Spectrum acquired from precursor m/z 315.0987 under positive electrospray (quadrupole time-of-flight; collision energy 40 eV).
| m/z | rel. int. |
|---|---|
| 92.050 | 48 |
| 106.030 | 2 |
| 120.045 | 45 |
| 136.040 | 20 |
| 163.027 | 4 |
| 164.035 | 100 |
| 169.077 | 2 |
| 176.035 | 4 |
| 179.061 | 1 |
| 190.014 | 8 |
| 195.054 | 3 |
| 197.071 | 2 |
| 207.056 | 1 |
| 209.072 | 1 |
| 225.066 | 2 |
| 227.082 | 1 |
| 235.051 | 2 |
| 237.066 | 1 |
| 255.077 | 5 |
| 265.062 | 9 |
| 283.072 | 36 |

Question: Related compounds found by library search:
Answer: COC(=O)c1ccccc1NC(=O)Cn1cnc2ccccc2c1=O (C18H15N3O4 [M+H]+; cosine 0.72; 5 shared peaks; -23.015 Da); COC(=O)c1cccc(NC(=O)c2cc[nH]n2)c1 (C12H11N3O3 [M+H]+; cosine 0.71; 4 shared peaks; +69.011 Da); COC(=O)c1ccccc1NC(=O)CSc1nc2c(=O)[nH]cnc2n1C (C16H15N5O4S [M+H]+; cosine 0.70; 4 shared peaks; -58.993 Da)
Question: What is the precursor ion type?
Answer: [M+H]+
Question: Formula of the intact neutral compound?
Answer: C16H14N2O5
Question: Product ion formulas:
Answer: 164.035 C8H6NO3+, 120.045 C7H6NO+, 92.050 C6H6N+
Question: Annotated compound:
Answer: methyl 6-[2-(pyridin-3-yl)acetamido]-1,3-dioxaindane-5-carboxylate
Question: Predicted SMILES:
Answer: COC(=O)c1cc2c(cc1NC(=O)Cc1cccnc1)OCO2
